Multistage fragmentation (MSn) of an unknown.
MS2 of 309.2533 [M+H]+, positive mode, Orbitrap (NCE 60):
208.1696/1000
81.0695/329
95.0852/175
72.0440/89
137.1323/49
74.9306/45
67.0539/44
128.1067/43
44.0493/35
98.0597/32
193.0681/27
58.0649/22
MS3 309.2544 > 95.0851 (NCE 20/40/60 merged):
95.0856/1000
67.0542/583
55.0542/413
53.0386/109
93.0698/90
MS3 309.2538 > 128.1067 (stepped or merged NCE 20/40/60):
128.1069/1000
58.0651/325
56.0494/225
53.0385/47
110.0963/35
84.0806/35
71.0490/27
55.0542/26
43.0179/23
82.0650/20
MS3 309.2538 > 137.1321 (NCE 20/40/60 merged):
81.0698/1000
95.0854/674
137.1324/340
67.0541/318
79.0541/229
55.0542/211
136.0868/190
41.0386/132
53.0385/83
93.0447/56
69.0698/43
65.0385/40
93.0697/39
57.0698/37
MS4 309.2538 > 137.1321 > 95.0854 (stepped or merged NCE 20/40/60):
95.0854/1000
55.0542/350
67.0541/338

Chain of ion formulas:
C18H33N2O2+ -(C11H22N2O2)-> C7H11+
C18H33N2O2+ -(C11H19NO)-> C7H14NO+
C18H33N2O2+ -(C8H16N2O2)-> C10H17+ -(C3H6)-> C7H11+
1. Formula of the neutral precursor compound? C18H32N2O2
2. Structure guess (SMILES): O=C(NCCN1CCC(O)CC1)C1CCCC2CCCCC21
